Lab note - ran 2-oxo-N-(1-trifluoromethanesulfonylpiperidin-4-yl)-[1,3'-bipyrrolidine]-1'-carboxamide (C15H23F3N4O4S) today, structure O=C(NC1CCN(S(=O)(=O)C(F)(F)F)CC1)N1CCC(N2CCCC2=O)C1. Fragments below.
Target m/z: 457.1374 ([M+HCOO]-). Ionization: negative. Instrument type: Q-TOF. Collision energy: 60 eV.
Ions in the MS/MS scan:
ms2 = [
    (68.9974,10),
    (82.9613,74),
    (84.0459,42,"C4H6NO-"),
    (96.0460,8,"C5H6NO-"),
    (132.9579,83,"CF3O2S-"),
    (147.9685,100,"CHF3NO2S-"),
    (173.9840,6,"C3H3F3NO2S-"),
    (200.9951,74,"C4H4F3N2O2S-"),
    (214.0121,5),
    (222.1231,12),
    (231.0446,5),
    (257.0234,24)
]
Collision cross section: 199.0
